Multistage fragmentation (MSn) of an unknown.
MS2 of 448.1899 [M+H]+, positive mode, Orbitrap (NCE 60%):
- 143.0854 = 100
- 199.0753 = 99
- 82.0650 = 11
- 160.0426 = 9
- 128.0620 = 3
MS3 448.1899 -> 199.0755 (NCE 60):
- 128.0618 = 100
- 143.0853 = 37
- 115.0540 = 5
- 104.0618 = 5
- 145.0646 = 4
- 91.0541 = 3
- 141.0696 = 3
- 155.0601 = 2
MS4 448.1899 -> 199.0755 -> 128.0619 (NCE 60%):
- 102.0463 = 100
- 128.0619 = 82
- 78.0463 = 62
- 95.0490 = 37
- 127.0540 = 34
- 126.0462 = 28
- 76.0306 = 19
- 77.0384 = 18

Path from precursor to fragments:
C22H30N3O5S+ -(C9H19N3O3S)-> C13H11O2+ -(C3H3O2)-> C10H8+
Formula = C22H29N3O5S
Smiles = CCc1ccc(-c2ccc(C(=O)N(CC(=O)NC)CC3CCN(S(C)(=O)=O)C3)o2)cc1
